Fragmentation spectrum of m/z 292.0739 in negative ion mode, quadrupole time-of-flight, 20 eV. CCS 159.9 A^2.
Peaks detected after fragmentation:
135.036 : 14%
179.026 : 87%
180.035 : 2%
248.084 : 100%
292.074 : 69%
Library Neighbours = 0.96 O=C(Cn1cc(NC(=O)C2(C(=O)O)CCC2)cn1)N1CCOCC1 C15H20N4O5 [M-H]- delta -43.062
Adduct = [M-H]-
Formula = C13H12FN3O4
Precursor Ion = C13H11FN3O4-
Fragments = 248.084 C12H11FN3O2-; 135.036 C7H4FN2-
Smiles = O=C(O)C1COCCN1C(=O)c1cc(F)cc2[nH]cnc12
Name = 4-(6-fluoro-1H-1,3-benzodiazole-4-carbonyl)morpholine-3-carboxylic acid
